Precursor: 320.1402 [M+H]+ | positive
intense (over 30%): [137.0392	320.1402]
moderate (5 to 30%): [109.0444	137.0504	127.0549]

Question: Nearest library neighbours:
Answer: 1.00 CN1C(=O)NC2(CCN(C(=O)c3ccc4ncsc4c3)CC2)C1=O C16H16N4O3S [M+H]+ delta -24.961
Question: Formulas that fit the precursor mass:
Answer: C16H18FN3O3 (-0.9 ppm), C12H22F4NO2P (+1.6 ppm), C10H24Cl2FN5O (-4.0 ppm), C16H21ClF3N (+4.6 ppm), C11H21N5O4S (+4.7 ppm); 22 CHNOPSFCl formulas within 5 ppm
Question: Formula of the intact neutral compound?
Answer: C16H18FN3O3
Question: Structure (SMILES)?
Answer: Cc1ccc(C(=O)N2CCC(N3C(=O)CNC3=O)CC2)cc1F
Question: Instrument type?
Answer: Orbitrap ID-X
Question: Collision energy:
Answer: NCE 20/30/60 merged
